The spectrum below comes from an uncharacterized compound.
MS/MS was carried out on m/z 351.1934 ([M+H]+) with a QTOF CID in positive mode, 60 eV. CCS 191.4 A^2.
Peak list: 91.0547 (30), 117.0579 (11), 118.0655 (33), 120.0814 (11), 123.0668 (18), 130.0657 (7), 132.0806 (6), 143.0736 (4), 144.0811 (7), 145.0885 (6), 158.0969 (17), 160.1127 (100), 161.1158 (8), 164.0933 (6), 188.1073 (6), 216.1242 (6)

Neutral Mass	350.1855
Precursor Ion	C19H23N6O+
Fragments	160.1127 C11H14N+; 118.0655 C8H8N+; 91.0547 C7H7+
Formula	C19H22N6O
Rdbe	12
Groups	lactam; aniline nitrogen; benzene ring; pyrimidine
Smiles	c1nc2nc(CC)cc(NC3CCCN(c4ccc(C)cc4)C3=O)n2n1
Name	3-({5-ethyl-[1,2,4]triazolo[1,5-a]pyrimidin-7-yl}amino)-1-(4-methylphenyl)piperidin-2-one
